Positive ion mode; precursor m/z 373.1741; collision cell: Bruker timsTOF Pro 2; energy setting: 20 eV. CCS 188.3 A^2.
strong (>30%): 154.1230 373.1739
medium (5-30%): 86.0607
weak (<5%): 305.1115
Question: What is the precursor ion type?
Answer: [M+H]+
Question: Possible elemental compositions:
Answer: C18H23F3N2O3 (+2.0 ppm), C15H28Cl2F2N4 (+2.5 ppm), C14H28O11 (+9.8 ppm); 82 CHNOPSFCl formulas within 10 ppm
Question: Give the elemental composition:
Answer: C18H23F3N2O3
Question: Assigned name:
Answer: 4-cyclopentyl-N-[3-(2,2,2-trifluoroethoxy)phenyl]morpholine-3-carboxamide
Question: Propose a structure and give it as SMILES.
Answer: O=C(Nc1cccc(OCC(F)(F)F)c1)C1COCCN1C1CCCC1
